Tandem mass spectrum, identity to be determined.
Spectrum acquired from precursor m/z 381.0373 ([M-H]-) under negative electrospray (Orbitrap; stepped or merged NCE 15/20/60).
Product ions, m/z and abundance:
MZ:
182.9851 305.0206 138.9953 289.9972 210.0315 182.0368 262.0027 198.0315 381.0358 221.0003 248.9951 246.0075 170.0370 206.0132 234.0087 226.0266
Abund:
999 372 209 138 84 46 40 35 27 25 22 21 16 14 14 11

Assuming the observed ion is [M-H]-, M is 381.0373 + 1.0073 = 382.0446 Da.
Even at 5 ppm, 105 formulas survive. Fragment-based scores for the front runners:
C11H16ClN4O7P +0.2 ppm, 99%
C11H10N8O6S +0.5 ppm, 100%
C10H12ClFN6O7 +1.5 ppm, 99%
C17H15ClO8 -2.5 ppm, 100%
Rather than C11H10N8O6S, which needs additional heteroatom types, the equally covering C17H15ClO8 is selected (-2.5 ppm, RDBE 10).
Sub-formulas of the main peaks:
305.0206 C15H10ClO5-, loss of C2H4O3
289.9972 C14H7ClO5-, loss of C3H7O3
262.0027 C13H7ClO4-, loss of C4H7O4
182.9851 C8H4ClO3-, loss of C9H10O5
138.9953 C7H4ClO-, loss of C10H10O7
Putative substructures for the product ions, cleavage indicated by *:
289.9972 *c1cc(O)cc(*)c1Oc1cc(C)c(Cl)c(O)c1C(=O)O
182.9851 *c1cc(C)c(Cl)c(O)c1C(=O)O
138.9953 *c1cc(C)c(Cl)c(O)c1*
Pretty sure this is Isodihydromaldoxin, C17H15ClO8, SMILES COC(=O)c1cc(O)cc(OC)c1Oc1cc(C)c(Cl)c(O)c1C(=O)O.
